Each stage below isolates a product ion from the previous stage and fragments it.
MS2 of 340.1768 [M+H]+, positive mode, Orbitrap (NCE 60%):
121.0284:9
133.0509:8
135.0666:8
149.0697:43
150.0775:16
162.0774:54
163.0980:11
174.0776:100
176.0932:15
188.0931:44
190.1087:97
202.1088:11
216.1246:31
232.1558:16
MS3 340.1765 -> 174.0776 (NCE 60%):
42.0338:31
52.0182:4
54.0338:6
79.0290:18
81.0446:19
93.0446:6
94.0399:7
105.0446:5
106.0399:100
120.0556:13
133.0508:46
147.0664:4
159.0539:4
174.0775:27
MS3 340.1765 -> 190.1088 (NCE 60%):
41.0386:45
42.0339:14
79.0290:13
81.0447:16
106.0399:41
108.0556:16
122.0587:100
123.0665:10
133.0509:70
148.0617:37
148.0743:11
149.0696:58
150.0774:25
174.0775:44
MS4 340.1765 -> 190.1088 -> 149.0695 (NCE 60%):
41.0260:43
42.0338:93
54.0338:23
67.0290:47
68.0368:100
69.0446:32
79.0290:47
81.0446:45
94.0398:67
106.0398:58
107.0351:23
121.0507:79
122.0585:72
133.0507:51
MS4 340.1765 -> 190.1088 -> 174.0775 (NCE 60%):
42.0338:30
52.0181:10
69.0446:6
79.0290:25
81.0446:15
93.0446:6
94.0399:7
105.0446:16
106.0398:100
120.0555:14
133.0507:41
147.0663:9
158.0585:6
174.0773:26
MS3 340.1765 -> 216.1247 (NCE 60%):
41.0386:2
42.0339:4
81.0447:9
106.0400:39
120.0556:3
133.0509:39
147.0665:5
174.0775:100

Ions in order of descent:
C18H22N5O2+ -(C10H14O2)-> C8H8N5+
C18H22N5O2+ -(C9H10O2)-> C9H12N5+ -(C3H5)-> C6H7N5+
C18H22N5O2+ -(C9H10O2)-> C9H12N5+ -(CH4)-> C8H8N5+
C18H22N5O2+ -(C7H8O2)-> C11H14N5+
Best-fit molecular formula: C18H21N5O2. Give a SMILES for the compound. CCCN(CC1COc2ccccc2O1)c1ncnc2c1ncn2C.
